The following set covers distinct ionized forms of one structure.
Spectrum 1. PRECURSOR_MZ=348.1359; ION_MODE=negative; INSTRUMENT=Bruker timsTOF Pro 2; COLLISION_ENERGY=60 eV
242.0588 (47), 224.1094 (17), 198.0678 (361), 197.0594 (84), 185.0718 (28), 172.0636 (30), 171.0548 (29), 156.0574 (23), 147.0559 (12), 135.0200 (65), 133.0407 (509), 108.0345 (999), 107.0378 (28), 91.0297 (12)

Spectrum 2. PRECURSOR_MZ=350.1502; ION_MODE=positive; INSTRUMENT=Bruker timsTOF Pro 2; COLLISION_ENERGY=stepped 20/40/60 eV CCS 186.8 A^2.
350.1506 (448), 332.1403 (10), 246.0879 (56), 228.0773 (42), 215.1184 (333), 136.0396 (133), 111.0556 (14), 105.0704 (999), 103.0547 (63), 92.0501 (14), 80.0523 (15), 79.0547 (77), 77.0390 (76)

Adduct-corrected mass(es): 349.1432 from 348.1359 as [M-H]-; 349.1429 from 350.1502 as [M+H]+.
Top-ranked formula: C20H19N3O3
Annotated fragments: from the [M+H]+ precursor, 215.1184 C13H15N2O+; 136.0396 C7H6NO2+; 105.0704 C8H9+; 79.0547 C6H7+; 77.0390 C6H5+
Structure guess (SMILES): c1cc(NC(=O)c2c[nH]c(C)cc2=O)c(=O)n(Cc2ccc(C)cc2)c1
